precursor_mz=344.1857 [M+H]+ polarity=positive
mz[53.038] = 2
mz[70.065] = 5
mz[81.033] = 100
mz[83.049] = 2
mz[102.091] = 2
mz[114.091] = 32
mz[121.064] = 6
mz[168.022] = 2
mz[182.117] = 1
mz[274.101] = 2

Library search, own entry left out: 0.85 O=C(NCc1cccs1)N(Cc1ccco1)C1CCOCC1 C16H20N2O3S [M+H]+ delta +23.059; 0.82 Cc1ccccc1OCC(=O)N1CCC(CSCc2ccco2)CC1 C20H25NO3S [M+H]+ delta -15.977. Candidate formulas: C20H25NO4 (+0.2 ppm), C13H25N7O2S (-1.8 ppm), C12H29N3O6S (+2.1 ppm), C17H26FNO5 (-3.1 ppm), C15H25F4NO3 (+4.0 ppm); 18 CHNOPSFCl formulas within 5 ppm. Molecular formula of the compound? C20H25NO4. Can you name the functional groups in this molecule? amide, methoxy, benzene ring, furan. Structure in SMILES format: COc1ccc(CCC(=O)N(Cc2ccco2)C2CCOCC2)cc1. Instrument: Orbitrap ID-X. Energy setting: NCE 30.
